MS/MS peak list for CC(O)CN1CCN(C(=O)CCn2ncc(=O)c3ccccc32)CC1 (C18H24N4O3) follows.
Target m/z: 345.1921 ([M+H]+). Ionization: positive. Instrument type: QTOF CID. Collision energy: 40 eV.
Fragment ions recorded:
[132.0455]=44 [147.0566]=13 [156.1035]=14 [159.0566]=100 [169.1343]=12 [171.1138]=14
[199.1452]=56 [201.0670]=11
Collision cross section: 174.1
